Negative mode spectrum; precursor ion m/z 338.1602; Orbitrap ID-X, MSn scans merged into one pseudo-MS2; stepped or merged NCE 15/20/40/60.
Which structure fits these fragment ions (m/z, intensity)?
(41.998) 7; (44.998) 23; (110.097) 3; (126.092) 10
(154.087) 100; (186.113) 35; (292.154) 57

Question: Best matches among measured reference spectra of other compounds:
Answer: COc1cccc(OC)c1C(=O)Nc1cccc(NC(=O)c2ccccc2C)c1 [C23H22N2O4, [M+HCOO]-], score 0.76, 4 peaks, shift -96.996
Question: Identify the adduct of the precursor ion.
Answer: [M+HCOO]-
Question: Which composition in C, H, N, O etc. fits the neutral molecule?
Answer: C16H23NO4
Question: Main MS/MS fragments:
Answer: 292.154 C16H22NO4-, 186.113 C9H16NO3-, 154.087 C8H12NO2-
Question: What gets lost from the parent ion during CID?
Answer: CH2O2 (formic acid from the adduct) to 292.154
Question: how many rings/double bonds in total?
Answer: 6
Question: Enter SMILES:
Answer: CCCCCC(=O)NC(Cc1ccc(O)cc1)C(=O)OC
Question: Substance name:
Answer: Defensamide
